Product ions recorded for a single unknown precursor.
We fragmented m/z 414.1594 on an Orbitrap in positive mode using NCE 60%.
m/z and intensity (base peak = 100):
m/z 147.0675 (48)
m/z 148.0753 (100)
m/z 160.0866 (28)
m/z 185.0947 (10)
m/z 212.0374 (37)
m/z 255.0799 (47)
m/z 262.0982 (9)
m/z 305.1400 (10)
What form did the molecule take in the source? [M+H]+. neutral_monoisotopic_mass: 413.1522. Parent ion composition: C20H24N5O3S+. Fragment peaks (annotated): 305.1400 C18H17N4O+, 255.0799 C11H15N2O3S+, 212.0374 C9H10NO3S+, 160.0866 C9H10N3+, 148.0753 C9H10NO+. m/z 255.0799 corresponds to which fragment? C11H15N2O3S+. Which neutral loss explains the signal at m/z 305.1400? C2H7NO2S. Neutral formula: C20H23N5O3S. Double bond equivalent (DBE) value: 12. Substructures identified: amide; sulfonamide; benzene ring; pyridine; pyrazole. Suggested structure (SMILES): c1ccncc1-c1cc(C)n(CCNC(=O)c2ccc(S(=O)(=O)N(C)C)cc2)n1.
